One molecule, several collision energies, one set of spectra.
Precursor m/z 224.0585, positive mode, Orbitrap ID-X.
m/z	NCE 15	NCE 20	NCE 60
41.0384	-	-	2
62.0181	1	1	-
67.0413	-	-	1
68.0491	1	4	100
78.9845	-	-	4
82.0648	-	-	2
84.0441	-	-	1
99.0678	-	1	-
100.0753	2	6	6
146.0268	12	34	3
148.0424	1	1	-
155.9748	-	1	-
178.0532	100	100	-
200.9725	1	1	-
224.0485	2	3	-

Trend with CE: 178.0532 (C6H12NO3S+) dominant early, 68.0491 (C4H6N+) dominant late.
Identify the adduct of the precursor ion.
[M+H]+
Which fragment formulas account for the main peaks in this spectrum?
178.0532 C6H12NO3S+, 146.0268 C5H8NO2S+, 68.0491 C4H6N+
What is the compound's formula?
C7H13NO5S
Canonical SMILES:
COC1CC(C(=O)O)N(S(C)(=O)=O)C1
